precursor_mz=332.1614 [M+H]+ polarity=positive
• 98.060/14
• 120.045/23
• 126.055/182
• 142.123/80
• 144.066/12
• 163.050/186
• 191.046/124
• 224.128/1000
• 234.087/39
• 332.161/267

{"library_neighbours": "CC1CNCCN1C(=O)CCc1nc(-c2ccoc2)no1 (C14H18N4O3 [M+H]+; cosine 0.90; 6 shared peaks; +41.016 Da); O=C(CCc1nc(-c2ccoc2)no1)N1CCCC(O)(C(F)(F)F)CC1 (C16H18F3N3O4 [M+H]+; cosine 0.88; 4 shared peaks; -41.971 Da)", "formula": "C17H21N3O4", "fragments": "234.087 C11H12N3O3+; 191.046 C9H7N2O3+; 163.050 C8H7N2O2+; 142.123 C8H16NO+; 126.055 C6H8NO2+", "rdbe": "9", "smiles": "O=C(CCc1nc(-c2ccco2)no1)N1CCOC2CCCCC21", "instrument": "Bruker timsTOF Pro 2", "collision_energy": "20 eV", "ccs": "178.3"}
